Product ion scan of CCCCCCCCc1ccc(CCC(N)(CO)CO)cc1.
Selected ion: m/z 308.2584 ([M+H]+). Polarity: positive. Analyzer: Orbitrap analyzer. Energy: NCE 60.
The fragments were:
# Big peaks, above 30% of base peak
57.0696 [C4H9+] / 91.0538 [C7H7+] / 105.0695 [C8H9+]
# Mid-size peaks, 5-30%
41.0384 [C3H5+] / 43.0540 [C3H7+] / 71.0852 [C5H11+] / 115.0539 [C9H7+] / 117.0693 [C9H9+] / 128.0616 / 129.0694 [C10H9+] / 131.0851 [C10H11+] / 142.0773 [C11H10+] / 143.0852 [C11H11+] / 157.1007 [C12H13+]
